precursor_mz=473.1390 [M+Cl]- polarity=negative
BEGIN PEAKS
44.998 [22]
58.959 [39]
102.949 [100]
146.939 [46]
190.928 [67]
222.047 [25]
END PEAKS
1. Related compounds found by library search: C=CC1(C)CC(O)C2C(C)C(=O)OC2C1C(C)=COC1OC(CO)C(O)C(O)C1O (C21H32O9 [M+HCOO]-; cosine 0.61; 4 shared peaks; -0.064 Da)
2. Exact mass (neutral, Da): 438.1692
3. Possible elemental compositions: C20H27ClF4N2O2 (-0.3 ppm), C26H22N4O3 (+0.9 ppm), C18H31F5O2S2 (+2.4 ppm), C24H27N2O4P (-2.8 ppm), C16H20F6N8 (-4.4 ppm); 106 CHNOPSFCl formulas within 5 ppm
4. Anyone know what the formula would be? C26H22N4O3
5. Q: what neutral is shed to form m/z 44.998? C25H21ClN4O
6. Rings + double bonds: 18
7. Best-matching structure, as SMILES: Cc1noc(C)c1-c1cnc2c(-c3ccc(C(=O)O)cc3)cn(C(C)c3ccccn3)c2c1
8. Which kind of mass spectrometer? Orbitrap ID-X, MSn scans merged into one pseudo-MS2
9. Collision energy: NCE 15/20/40/60 merged
